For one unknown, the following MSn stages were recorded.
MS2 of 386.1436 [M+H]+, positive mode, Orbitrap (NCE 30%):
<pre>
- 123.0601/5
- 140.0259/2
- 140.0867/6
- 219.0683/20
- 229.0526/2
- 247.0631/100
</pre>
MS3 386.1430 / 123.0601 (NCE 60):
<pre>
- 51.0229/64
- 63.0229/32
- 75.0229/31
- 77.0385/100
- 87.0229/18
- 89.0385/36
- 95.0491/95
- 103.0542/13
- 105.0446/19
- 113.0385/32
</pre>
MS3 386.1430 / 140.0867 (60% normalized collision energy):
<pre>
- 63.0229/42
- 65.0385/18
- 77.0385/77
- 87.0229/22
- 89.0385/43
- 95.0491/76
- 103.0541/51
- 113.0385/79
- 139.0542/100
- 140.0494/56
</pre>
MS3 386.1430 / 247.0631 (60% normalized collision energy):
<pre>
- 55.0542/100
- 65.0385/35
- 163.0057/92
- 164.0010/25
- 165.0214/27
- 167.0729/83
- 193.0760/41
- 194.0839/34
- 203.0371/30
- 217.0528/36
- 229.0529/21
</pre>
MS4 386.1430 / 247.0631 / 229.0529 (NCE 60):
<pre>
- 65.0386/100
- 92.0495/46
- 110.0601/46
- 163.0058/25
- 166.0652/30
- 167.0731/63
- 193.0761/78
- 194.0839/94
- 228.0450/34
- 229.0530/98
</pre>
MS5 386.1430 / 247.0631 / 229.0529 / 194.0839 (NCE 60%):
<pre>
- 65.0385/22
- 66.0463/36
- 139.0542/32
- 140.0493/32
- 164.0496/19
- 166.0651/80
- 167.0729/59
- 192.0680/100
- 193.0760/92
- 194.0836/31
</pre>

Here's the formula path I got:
C21H22ClFN3O+, minus C13H14ClN3O gives C8H8F+
C21H22ClFN3O+, minus C13H11ClN2O gives C8H11FN+
C21H22ClFN3O+, minus C8H10FN gives C13H12ClN2O+, minus H2O gives C13H10ClN2+, minus Cl gives C13H10N2+
{"formula": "C21H21ClFN3O", "smiles": "N#Cc1cc(Cl)ccc1N1CCC(C(=O)NCCc2ccccc2F)CC1"}
